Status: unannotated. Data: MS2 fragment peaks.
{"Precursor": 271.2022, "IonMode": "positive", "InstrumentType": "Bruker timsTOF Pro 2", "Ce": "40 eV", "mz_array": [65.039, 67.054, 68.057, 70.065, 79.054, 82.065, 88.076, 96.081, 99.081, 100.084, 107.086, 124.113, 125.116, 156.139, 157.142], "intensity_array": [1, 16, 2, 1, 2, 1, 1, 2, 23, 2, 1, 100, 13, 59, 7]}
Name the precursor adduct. [M+H]+
Provide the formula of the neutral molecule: C14H26N2O3
What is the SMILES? CCC(NC1CCCC1OC)C(=O)N1CCOCC1
